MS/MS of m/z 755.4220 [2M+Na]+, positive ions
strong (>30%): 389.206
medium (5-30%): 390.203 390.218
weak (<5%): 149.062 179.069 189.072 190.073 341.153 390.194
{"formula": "C20H26N6O", "smiles": "CCn1ncnc1CN1CCOCC1c1c(C)nn(-c2ccccc2)c1C", "instrument": "Bruker timsTOF Pro 2", "collision_energy": "60 eV", "ccs": "267.2"}
